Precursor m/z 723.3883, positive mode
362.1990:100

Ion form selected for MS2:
[2M+H]+
Composition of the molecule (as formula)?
C21H23N5O
Major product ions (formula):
362.1990 C21H24N5O+
Which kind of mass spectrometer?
Bruker timsTOF Pro 2
Energy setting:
20 eV
Collision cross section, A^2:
285.2
